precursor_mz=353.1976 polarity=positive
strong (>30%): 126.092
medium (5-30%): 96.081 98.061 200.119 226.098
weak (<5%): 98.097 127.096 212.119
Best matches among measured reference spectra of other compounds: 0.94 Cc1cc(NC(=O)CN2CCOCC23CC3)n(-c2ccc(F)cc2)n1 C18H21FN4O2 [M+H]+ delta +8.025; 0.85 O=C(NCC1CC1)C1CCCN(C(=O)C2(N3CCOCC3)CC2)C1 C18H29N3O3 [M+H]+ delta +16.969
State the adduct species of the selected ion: [M+H]+
Composition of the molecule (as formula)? C20H24N4O2
Calc. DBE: 11
Identify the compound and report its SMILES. O=C(CN1CCOCC12CC2)Nc1cc(C2CC2)nn1-c1ccccc1
MS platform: Bruker timsTOF Pro 2
Collision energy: 40 eV
CCS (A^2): 186.9
